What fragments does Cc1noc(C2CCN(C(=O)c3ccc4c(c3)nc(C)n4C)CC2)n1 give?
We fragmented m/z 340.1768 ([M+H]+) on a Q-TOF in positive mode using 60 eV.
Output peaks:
145.0770: 1000 <C9H9N2+>
146.0844: 499 <C9H10N2+>
130.0535: 229 <C8H6N2+>
104.0504: 221
202.0986: 167 <C11H12N3O+>
160.1001: 40
77.0398: 26 <C6H5+>
Collision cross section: 193.5
